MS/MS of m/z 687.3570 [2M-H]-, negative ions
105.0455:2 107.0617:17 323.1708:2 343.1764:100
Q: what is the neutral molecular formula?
C16H23F3N4O
What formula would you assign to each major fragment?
107.0617 C6H7N2-
Unsaturation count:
6
Putative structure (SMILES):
O=C(NCCC1CCN(CC(F)(F)F)CC1)c1n[nH]c2c1CCC2
Which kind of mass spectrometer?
Bruker timsTOF Pro 2
Energy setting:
60 eV
CCS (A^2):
248.7
